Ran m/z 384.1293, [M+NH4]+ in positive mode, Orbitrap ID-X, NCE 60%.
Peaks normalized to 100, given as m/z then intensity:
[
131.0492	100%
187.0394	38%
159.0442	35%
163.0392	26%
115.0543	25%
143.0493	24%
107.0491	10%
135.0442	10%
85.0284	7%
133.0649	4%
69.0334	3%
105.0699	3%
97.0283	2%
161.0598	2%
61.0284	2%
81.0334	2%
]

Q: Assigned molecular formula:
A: C17H18O9
Q: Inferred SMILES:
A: O=C(O)C=Cc1ccc2occc2c1OC1OC(CO)C(O)C(O)C1O
